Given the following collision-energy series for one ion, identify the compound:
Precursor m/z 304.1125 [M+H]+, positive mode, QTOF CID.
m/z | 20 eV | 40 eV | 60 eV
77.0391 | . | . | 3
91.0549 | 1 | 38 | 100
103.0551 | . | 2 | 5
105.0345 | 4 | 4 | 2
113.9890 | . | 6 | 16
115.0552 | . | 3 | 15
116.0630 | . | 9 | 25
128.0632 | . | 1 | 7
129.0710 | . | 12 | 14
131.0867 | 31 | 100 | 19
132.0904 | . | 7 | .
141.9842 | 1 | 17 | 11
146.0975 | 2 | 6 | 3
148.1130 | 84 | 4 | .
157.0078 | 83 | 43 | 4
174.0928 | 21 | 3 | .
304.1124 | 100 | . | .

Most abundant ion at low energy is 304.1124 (C15H18N3O2S+); at high energy it is 91.0549 (C7H7+).
formula: C15H17N3O2S
smiles: COc1cnc(NC(=O)N2CCC(c3ccccc3)C2)s1
